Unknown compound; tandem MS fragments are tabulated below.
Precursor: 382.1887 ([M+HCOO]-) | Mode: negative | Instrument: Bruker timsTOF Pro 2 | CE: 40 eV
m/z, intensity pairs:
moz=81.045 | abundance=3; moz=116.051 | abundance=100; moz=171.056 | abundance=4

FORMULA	C19H23N5O
SMILES	Cn1nccc1C1CCCCN1C(=O)NCCc1cccc(C#N)c1
NAME	N-[2-(3-cyanophenyl)ethyl]-2-(1-methyl-1H-pyrazol-5-yl)piperidine-1-carboxamide
